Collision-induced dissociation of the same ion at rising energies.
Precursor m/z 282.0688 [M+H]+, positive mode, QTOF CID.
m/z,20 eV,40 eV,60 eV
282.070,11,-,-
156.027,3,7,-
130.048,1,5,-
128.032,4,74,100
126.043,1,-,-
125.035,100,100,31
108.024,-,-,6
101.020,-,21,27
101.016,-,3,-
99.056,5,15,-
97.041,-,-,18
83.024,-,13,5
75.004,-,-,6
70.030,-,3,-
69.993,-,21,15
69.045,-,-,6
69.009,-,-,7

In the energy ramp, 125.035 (C5H5N2O2+) starts as the base peak and 128.032 (C6H4F2N+) ends as it.
FRAGMENTS	128.032 C6H4F2N+, 125.035 C5H5N2O2+, 99.056 C4H7N2O+, 83.024 C3H3N2O+, 69.993 C2NO2+
FORMULA	C12H9F2N3O3
SMILES	Cc1cc(NC(=O)C(=O)Nc2ccc(F)c(F)c2)no1
